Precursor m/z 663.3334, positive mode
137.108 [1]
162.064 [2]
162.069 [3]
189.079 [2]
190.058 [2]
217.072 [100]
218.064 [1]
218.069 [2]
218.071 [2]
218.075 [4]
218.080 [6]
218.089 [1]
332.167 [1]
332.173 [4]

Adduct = [2M+H]+
Formula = C16H21N5O3
Groups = amide, morpholine, pyrazole
Smiles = CCc1c(C(=O)N2CC(C)OC(C)C2)cnn1-c1ccc(=O)[nH]n1
Instrument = Bruker timsTOF Pro 2
Collision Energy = 60 eV
Ccs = 261.7
